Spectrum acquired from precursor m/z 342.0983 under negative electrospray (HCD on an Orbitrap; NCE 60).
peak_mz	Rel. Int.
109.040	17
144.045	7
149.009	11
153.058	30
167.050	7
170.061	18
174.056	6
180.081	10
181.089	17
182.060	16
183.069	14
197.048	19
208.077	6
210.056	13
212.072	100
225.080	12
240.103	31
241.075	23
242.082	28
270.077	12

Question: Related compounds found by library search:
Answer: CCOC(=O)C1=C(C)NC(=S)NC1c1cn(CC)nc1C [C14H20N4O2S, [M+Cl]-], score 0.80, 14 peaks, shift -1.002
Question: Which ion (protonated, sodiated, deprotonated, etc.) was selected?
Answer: [M-H]-
Question: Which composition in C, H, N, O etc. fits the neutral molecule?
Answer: C18H17NO6
Question: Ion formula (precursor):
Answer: C18H16NO6-
Question: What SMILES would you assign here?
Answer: C1Oc2cc(C(=O)O)c(-c3cc(C(=O)OC)c4n3CCCC4)cc2O1
